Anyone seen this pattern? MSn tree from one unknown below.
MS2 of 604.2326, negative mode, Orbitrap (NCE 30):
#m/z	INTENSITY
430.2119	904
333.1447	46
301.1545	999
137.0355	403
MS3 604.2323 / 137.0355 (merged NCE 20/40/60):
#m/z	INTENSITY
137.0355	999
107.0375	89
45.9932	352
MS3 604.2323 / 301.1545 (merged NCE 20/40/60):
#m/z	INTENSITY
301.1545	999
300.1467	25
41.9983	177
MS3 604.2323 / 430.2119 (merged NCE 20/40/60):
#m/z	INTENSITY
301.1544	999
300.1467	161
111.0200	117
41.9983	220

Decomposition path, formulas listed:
C32H35ClN5O5-, minus C26H30ClN3O3 gives C6H5N2O2-
adduct: [M+Cl]-
formula: C32H35N5O5
name: ML-18
smiles: COc1ccc(C2(CNC(=O)C(Cc3c[nH]c4ccccc34)NC(=O)Nc3ccc([N+](=O)[O-])cc3)CCCCC2)cc1
